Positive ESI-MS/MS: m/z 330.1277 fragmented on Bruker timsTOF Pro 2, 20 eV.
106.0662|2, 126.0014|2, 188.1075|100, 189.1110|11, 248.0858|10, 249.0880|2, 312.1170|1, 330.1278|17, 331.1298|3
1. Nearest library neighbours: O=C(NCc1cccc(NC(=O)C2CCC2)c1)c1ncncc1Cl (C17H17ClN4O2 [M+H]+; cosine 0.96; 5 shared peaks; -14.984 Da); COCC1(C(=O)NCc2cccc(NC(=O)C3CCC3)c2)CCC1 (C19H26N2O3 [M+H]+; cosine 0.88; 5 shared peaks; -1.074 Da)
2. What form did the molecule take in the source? [M+H]+
3. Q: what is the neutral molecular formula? C17H19N3O2S
4. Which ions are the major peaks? 248.0858 C12H14N3OS+; 188.1075 C12H14NO+
5. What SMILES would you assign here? Cc1ncc(C(=O)NCc2cccc(NC(=O)C3CCC3)c2)s1
